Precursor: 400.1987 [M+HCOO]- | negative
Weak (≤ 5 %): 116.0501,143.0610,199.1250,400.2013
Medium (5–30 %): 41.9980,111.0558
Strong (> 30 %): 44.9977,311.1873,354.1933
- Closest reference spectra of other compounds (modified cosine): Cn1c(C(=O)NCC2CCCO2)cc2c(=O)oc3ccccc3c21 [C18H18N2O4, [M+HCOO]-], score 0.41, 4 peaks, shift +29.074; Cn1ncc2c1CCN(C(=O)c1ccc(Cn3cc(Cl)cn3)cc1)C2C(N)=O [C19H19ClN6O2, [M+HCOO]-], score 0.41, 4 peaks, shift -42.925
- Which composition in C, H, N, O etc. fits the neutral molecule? C19H25N5O2
- Parent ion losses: CH2O2 (formic acid from the adduct) to 354.1933
- In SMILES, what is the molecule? CC(C)(C)c1nn(-c2ccccc2)cc1C(=O)NC1CCN(C(N)=O)C1
- Which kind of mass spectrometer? Orbitrap ID-X
- CE: stepped or merged NCE 15/20/60
